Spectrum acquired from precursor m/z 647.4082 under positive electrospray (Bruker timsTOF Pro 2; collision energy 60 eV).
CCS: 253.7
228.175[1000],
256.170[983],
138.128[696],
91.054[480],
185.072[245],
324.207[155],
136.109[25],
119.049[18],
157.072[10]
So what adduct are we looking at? [2M+H]+. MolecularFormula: C20H25N3O. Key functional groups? amide; benzene ring; piperidine; pyrazole. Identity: 1-{4-[(1H-pyrazol-1-yl)methyl]benzoyl}-decahydroquinoline. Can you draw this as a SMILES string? O=C(c1ccc(Cn2cccn2)cc1)N1CCCC2CCCCC21.
